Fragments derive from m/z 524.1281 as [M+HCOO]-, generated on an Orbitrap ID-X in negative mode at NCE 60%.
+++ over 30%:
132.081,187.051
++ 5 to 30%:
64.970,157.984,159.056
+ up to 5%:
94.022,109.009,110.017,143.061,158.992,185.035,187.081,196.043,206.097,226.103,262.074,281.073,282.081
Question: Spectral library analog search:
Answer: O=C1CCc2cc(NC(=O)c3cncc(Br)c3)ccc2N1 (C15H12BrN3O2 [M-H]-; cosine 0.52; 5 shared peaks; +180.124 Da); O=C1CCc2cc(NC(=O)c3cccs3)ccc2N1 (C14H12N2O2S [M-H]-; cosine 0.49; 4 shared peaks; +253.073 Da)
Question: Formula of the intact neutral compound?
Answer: C25H22FN3O4S
Question: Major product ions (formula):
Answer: 196.043 C9H10NO2S-; 187.051 C10H7N2O2-; 159.056 C9H7N2O-; 132.081 C9H10N-; 94.022 C6H3F-; 64.970 HO2S-
Question: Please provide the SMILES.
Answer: CC1Cc2ccccc2N1S(=O)(=O)c1ccc(F)c(C(=O)Nc2ccc3c(c2)CCC(=O)N3)c1
